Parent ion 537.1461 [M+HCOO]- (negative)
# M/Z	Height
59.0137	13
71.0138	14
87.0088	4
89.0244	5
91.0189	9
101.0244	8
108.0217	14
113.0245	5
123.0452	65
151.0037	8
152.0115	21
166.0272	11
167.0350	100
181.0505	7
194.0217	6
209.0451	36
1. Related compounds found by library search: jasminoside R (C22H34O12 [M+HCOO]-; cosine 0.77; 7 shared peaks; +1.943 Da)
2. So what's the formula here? C20H28O14
3. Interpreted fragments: 209.0451 C10H9O5-; 167.0350 C8H7O4-; 166.0272 C8H6O4-; 152.0115 C7H4O4-; 123.0452 C7H7O2-; 108.0217 C6H4O2-; 71.0138 C3H3O2-; 59.0137 C2H3O2-
4. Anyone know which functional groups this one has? ester, phenol, alcohol, methoxy, glycoside, benzene ring
5. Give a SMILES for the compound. COc1cc(C(=O)OCC2OC(OC3(CO)OC(CO)C(O)C3O)C(O)C(O)C2O)ccc1O
6. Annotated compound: 6-O-Vanilloylsucrose
7. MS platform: Orbitrap ID-X
8. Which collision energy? 60% (normalized)
